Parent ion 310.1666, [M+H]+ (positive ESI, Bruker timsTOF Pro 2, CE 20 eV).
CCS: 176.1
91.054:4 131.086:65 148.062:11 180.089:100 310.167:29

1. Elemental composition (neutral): C17H19N5O
2. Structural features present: methoxy; benzene ring; pyrimidine
3. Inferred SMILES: COCc1cc(NCC2CC2c2ccccc2)n2ncnc2n1
